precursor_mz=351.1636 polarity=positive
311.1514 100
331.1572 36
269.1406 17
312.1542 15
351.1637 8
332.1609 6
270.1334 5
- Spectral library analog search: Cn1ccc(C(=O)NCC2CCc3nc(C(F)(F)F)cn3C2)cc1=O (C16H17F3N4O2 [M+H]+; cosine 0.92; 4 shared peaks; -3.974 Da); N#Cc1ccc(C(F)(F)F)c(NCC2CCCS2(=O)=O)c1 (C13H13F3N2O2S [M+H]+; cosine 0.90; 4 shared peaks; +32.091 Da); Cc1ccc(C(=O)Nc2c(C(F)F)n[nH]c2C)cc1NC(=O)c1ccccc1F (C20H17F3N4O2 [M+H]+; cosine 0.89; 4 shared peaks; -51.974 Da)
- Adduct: [M+H]+
- Calculate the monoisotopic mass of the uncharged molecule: 350.1554
- Best-fit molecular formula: C17H20F2N4O2
- Product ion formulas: 331.1572 C17H20FN4O2+, 311.1514 C17H19N4O2+
- Functional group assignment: amide, benzene ring, pyrazole
- Library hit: 4-(difluoromethyl)-N-(3-acetamidophenyl)-1-(2-methylpropyl)-1H-pyrazole-3-carboxamide
- Report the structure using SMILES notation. c1(C(F)F)cn(CC(C)C)nc1C(=O)Nc1cccc(NC(C)=O)c1
- Instrument: Bruker timsTOF Pro 2
- Which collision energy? 20 eV
- Collision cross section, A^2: 184.8
